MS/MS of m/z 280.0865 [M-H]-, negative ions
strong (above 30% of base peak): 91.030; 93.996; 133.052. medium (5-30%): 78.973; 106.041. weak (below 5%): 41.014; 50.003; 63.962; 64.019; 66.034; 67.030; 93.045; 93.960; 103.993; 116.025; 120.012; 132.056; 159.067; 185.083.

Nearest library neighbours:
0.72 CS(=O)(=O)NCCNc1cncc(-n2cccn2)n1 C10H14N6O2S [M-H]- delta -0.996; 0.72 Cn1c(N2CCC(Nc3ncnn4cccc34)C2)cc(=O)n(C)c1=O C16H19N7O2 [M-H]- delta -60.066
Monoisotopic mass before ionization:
281.0946
Which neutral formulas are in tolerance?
C10H19NO6S (+1.7 ppm), C11H15N5O2S (-3.1 ppm), C11H21ClNO3P (-3.5 ppm); 13 CHNOPSFCl formulas within 5 ppm
Give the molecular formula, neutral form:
C11H15N5O2S
PRECURSOR_FORMULA:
C11H14N5O2S-
Annotated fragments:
133.052 C6H5N4-, 93.996 CH4NO2S-, 78.973 HNO2S-
Deduced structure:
CS(=O)(=O)NC1CC(Nc2ncnc3[nH]ccc23)C1
Instrument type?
Orbitrap ID-X
Which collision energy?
NCE 60%
